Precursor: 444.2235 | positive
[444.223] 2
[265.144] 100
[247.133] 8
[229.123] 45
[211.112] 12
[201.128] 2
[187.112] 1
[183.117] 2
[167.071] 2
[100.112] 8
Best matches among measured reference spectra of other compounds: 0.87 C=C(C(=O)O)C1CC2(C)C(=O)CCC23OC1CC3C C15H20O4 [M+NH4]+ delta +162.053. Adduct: [M+NH4]+. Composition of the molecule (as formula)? C21H30O9. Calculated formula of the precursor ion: C21H34NO9+. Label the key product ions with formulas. 265.144 C15H21O4+, 229.123 C15H17O2+, 211.112 C15H15O+. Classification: Terpene lactones. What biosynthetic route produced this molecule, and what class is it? Terpenoids > Sesquiterpenoids. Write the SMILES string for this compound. C=C1C(=O)OC2C1CCC(C)(O)C1CC(OC3OC(CO)C(O)C(O)C3O)C(=C)C21. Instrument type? Orbitrap ID-X. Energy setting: NCE 15%.
